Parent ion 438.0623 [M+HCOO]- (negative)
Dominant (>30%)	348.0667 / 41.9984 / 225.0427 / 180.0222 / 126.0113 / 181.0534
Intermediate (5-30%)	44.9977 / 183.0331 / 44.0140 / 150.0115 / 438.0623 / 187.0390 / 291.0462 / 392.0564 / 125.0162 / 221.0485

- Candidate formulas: C16H13ClFN5O4 (+0.2 ppm), C11H18F2NO10P (+1.2 ppm), C18H17Cl2N3O3 (-1.5 ppm), C19H20ClNO2S2 (+4.3 ppm); 92 CHNOPSFCl formulas within 5 ppm
- Neutral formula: C18H17Cl2N3O3
- Motif-indicating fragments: 41.9984 = cyanate
- Suggested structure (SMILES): O=C(NCc1ccc(Cl)cc1)NCC1CN(c2ccc(Cl)cc2)C(=O)O1
- Instrument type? Orbitrap ID-X, MSn scans merged into one pseudo-MS2
- CE: merged NCE 15/20/40/60
